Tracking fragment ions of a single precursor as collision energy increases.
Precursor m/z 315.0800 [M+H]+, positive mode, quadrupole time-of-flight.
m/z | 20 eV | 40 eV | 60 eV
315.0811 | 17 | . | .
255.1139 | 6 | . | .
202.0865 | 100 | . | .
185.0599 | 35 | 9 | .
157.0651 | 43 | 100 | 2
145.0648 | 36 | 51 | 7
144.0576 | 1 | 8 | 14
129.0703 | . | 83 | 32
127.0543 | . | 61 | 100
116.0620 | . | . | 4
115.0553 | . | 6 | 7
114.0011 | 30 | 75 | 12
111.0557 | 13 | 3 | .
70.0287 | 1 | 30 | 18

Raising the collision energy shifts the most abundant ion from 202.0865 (C12H12NO2+) to 127.0543 (C10H7+).
{"fragments": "202.0865 C12H12NO2+, 185.0599 C12H9O2+, 157.0651 C11H9O+, 145.0648 C10H9O+, 144.0576 C10H8O+, 129.0703 C10H9+, 127.0543 C10H7+, 114.0011 C4H4NOS+", "formula": "C16H14N2O3S", "smiles": "O=C(COc1ccc2ccccc2c1)NCc1csc(=O)[nH]1", "name": "2-(naphthalen-2-yloxy)-N-[(2-oxo-2,3-dihydro-1,3-thiazol-4-yl)methyl]acetamide"}
